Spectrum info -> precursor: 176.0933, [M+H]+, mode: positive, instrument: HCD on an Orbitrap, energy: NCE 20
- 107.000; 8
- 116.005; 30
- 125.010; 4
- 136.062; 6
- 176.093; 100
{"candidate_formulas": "C8H9N5 (+1.3 ppm)", "formula": "C8H9N5", "class": "Purines and purine derivatives", "smiles": "CC=Cn1cnc2c(N)ncnc21", "name": "(Z)-9-Propenyladenine"}
